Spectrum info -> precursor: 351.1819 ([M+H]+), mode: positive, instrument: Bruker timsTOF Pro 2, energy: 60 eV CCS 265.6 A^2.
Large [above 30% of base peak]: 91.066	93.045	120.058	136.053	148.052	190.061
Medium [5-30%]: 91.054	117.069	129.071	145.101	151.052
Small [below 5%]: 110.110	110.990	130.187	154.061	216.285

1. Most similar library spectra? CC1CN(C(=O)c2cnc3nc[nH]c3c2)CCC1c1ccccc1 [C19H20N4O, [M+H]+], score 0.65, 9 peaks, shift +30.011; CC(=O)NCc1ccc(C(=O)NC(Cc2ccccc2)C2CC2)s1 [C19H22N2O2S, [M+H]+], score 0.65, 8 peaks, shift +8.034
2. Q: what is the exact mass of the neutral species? 350.1743
3. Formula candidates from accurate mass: C20H22N4O2 (+1.0 ppm), C10H20F2N10O2 (+2.1 ppm), C20H30OS2 (+2.3 ppm), C19H27ClN2O2 (-4.2 ppm), C15H22F4N4O (+4.7 ppm); 47 CHNOPSFCl formulas within 10 ppm
4. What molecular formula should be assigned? C20H22N4O2
5. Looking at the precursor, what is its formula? C20H23N4O2+
6. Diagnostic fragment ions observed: 91.054 = benzyl/tropylium
7. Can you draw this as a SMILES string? Cc1oc(-c2cnn(C)c2)nc1C(=O)NC1(C)CCCc2ccccc21
